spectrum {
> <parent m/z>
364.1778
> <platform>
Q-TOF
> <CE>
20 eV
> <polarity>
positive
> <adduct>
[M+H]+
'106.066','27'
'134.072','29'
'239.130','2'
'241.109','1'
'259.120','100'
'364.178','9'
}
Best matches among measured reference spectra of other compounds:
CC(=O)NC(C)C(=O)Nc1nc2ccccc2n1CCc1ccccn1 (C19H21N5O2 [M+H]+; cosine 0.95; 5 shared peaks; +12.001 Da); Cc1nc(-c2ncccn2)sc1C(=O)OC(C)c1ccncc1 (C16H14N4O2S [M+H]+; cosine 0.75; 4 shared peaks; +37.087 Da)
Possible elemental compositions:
C20H21N5O2 (+2.7 ppm), C16H26FNO7 (+3.3 ppm), C12H26ClN9S (-4.2 ppm), C15H21F4N5O (+6.3 ppm); 55 CHNOPSFCl formulas within 10 ppm
Which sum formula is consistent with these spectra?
C20H21N5O2
Determine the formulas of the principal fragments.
259.120 C13H15N4O2+, 134.072 C7H8N3+, 106.066 C7H8N+
Output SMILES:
C(=O)(NCC(=O)Nc1nc2ccccc2n1CCc1ccccn1)C1CC1
Any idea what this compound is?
2-(cyclopropylformamido)-N-{1-[2-(pyridin-2-yl)ethyl]-1H-1,3-benzodiazol-2-yl}acetamide
